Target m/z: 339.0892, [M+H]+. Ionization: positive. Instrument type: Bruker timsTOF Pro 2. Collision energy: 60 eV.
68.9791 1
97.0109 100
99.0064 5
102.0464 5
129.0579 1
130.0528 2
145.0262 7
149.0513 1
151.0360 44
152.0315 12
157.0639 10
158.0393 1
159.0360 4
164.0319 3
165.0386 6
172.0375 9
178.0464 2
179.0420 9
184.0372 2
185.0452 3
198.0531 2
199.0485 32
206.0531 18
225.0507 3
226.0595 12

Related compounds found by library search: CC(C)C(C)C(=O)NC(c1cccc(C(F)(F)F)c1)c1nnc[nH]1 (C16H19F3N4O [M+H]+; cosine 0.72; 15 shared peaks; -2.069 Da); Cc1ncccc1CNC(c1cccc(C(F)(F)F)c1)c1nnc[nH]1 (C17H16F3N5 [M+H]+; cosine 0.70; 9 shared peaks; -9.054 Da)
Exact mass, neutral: 338.0813
Formula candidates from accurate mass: C16H18O6S (-1.4 ppm), C9H21ClF2N4OS2 (+1.7 ppm), C15H13F3N4S (+1.8 ppm), C10H22ClF2N2O2PS (+6.8 ppm); 101 CHNOPSFCl formulas within 10 ppm
What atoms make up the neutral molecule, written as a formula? C15H13F3N4S
Precursor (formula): C15H14F3N4S+
List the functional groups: secondary amine, benzene ring, thiophene, trifluoromethyl
Structure, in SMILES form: FC(F)(F)c1cccc(C(NCc2ccsc2)c2nnc[nH]2)c1
Common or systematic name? [(thiophen-3-yl)methyl][(4H-1,2,4-triazol-3-yl)[3-(trifluoromethyl)phenyl]methyl]amine
